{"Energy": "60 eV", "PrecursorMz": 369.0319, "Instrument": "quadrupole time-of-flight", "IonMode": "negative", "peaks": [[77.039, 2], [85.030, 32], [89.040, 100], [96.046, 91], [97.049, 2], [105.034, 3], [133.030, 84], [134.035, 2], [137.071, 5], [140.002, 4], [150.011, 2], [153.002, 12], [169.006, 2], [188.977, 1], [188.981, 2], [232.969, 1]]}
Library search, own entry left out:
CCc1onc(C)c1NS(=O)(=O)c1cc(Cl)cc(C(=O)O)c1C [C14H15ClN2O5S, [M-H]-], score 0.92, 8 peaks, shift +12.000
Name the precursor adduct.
[M-H]-
Composition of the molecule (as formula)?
C15H15ClN2O5S
Structure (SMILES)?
Cc1noc(C2CC2)c1NS(=O)(=O)c1cc(Cl)cc(C(=O)O)c1C
